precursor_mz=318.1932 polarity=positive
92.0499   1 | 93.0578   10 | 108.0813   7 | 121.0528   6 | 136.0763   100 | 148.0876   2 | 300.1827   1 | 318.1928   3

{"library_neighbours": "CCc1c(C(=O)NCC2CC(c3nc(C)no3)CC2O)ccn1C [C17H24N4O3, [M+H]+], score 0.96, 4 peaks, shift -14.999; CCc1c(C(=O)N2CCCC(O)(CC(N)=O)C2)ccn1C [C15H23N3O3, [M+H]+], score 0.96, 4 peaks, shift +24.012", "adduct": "[M+H]+", "neutral_mass": "317.1852", "formula": "C16H23N5O2", "fragments": "136.0763 C8H10NO+; 108.0813 C7H10N+; 93.0578 C6H7N+", "smiles": "CCc1c(C(=O)NCC2CC(c3nnc[nH]3)CC2O)ccn1C", "instrument": "Bruker timsTOF Pro 2", "collision_energy": "20/40/60 eV combined", "ccs": "180.2"}
